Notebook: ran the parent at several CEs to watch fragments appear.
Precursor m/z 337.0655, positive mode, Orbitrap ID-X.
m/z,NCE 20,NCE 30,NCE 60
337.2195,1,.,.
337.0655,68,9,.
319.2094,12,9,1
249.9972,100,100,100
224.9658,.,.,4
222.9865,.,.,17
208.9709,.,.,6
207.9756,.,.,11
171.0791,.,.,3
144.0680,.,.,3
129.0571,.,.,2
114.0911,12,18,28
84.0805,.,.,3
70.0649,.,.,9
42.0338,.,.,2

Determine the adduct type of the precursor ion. [M+H]+
Which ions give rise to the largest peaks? 249.9972 C10H9BrN3+, 114.0911 C6H12NO+
What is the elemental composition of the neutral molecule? C14H17BrN4O
SMILES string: Brc1ccc2nc(NCCN3CCOCC3)ncc2c1
What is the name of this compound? 6-bromo-N-[2-(morpholin-4-yl)ethyl]quinazolin-2-amine
